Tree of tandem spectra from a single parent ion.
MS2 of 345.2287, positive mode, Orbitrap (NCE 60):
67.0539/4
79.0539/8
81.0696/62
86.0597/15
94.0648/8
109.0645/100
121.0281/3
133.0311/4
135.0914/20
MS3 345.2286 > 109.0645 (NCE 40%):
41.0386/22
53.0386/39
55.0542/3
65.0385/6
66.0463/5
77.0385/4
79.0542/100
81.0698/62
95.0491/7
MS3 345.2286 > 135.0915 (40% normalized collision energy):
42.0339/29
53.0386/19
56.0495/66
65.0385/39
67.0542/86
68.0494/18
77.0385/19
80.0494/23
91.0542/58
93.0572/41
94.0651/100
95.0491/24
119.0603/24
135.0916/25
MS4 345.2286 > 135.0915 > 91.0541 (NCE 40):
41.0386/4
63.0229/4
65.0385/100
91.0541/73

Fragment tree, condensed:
C19H29N4O2+ -(C12H20N4O)-> C7H9O+
C19H29N4O2+ -(C11H18N2O2)-> C8H11N2+ -(CH4N2)-> C7H7+
{"adduct": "[M+H]+", "formula": "C19H28N4O2", "smiles": "Cn1nc(C2CC2)cc1CNC(=O)C1CCCCC1N1CCCC1=O"}
